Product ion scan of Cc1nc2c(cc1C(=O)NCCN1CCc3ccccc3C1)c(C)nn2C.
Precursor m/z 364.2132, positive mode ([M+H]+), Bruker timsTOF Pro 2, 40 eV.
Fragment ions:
'160.0879','10' [C9H10N3+]
'188.0828','100' [C10H10N3O+]
'231.1246','78' [C12H15N4O+]
